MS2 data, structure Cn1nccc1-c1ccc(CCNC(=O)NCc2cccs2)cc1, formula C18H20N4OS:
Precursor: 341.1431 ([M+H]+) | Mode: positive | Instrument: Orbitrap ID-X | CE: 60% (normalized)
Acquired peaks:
mz,intensity,formula
228.1132,100,C13H14N3O+
172.0995,85,C11H12N2+
185.1073,75,C12H13N2+
98.0960,69,
97.0105,50,C5H5S+
144.0807,29,
157.0759,20,C10H9N2+
158.0963,17,
